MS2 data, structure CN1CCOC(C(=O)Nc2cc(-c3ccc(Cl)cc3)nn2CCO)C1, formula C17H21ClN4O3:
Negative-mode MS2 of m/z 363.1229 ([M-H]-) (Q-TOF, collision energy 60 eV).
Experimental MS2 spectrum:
dominant: [192.034 / 206.050 / 218.013]
intermediate: [144.065 / 191.025 / 191.038 / 204.034 / 218.050]
minor: [144.069 / 202.018 / 246.045 / 260.061 / 262.039 / 274.040 / 319.096 / 345.115]
Collision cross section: 193.4
